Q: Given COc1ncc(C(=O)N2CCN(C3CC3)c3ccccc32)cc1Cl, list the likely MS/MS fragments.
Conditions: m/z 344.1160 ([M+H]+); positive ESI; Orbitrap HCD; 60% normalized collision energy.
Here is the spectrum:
# mz	rel_int	Annotation
42.0337	8.0	C2H4N+
72.9836	33.5
78.0335	6.0	C5H4N+
86.9992	7.9
114.0101	30.5	C5H5ClN+
126.9815	8.6	C5H2ClNO+
128.9734	13.1
142.0051	26.9	C6H5ClNO+
145.0756	8.0	C9H9N2+
160.0156	12.1
170.0000	100.0	C7H5ClNO2+
173.1070	35.1	C11H13N2+
